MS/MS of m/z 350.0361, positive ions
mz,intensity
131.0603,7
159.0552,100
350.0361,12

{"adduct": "[M+H]+", "formula": "C15H12ClN3O3S", "fragments": "159.0552 C9H7N2O+, 131.0603 C8H7N2+", "smiles": "O=S(=O)(NCc1nccnc1-c1ccco1)c1ccccc1Cl", "instrument": "Orbitrap ID-X", "collision_energy": "NCE 20%"}
